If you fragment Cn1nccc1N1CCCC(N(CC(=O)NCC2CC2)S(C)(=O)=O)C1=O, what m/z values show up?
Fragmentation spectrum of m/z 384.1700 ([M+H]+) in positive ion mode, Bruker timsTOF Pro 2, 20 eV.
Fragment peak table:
193.1093, 30; 205.1093, 20; 207.1248, 16; 234.1120, 43; 285.1022, 54; 304.1777, 59; 305.1855, 100; 384.1705, 93
